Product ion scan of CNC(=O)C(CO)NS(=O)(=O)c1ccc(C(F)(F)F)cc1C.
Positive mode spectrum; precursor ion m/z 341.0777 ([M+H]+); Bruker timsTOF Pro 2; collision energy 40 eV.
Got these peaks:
{159.0424, 100.0}, {187.0486, 12.2}, {109.0460, 8.9}, {159.0082, 4.0}, {207.0094, 3.2}, {223.0044, 2.7}
CCS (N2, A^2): 173.0
